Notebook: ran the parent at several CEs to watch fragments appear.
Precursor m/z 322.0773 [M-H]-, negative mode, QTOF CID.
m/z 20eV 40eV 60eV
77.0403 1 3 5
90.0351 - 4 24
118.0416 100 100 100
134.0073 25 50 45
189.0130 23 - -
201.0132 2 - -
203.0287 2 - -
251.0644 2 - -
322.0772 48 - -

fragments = 189.0130 C9H5N2OS-, 134.0073 C7H4NS-, 118.0416 C6H4N3-
formula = C16H13N5OS
smiles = c1cccc2nc(CNC(=O)Cn3nnc4ccccc43)sc12
